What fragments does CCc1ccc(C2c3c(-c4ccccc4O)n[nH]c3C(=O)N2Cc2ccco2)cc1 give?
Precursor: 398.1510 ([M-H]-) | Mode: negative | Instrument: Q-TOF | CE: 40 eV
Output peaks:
94.0302 3 "C5H4NO-" | 118.0300 100 "C7H4NO-" | 129.0349 2 |
156.0822 52 "C11H10N-" | 169.0413 2 "C10H5N2O-" | 172.0768 2 "C11H10NO-" |
232.0889 4 "C15H10N3-" | 247.1123 17 | 274.1086 2 "C18H14N2O-" |
275.1184 12 "C18H15N2O-" | 288.1024 3 "C19H14NO2-" | 289.1103 7 "C19H15NO2-" |
316.1089 4 "C19H14N3O2-" | 317.1151 3 | 355.1454 6 "C23H19N2O2-" |
398.1507 76 "C24H20N3O3-"
